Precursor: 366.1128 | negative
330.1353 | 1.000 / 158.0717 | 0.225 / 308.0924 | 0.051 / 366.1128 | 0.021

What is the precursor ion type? [M+Cl]-. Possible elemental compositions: C19H17N5O (+0.3 ppm), C13H22ClF4N3 (-1.3 ppm), C16H26FNOS2 (-1.8 ppm), C10H23ClFN5O4 (+3.4 ppm), C16H23F2NO2S (+5.0 ppm); 23 CHNOPSFCl formulas within 5 ppm. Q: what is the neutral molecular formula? C19H17N5O. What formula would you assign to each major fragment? 330.1353 C19H16N5O-; 158.0717 C9H8N3-. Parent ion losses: ClH (hydrogen chloride) to 330.1353. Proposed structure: Cc1cc(-c2ccncc2)nn1CCNC(=O)c1cccc(C#N)c1. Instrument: Orbitrap ID-X. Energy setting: 20% (normalized).
